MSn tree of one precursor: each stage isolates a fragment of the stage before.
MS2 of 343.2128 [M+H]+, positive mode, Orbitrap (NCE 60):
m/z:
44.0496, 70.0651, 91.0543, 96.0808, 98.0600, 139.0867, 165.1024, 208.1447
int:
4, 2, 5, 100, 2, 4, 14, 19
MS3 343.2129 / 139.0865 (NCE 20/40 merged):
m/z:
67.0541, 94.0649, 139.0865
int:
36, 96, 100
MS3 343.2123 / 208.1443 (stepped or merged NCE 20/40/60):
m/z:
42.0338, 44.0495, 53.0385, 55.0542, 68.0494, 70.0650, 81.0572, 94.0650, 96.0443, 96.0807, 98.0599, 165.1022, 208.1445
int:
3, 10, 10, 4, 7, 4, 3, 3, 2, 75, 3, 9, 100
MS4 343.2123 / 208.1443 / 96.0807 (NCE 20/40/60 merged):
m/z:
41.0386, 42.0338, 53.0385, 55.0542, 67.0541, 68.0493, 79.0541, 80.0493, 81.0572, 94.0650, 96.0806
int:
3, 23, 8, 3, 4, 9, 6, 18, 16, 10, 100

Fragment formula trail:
C19H27N4O2+, minus C12H16N2O gives C7H11N2O+
C19H27N4O2+, minus C8H9NO gives C11H18N3O+, minus C5H8N2O gives C6H10N+
{"formula": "C19H26N4O2", "smiles": "n1nc(C2CCN(CC(=O)NCc3ccccc3)CC2)oc1C(C)C"}
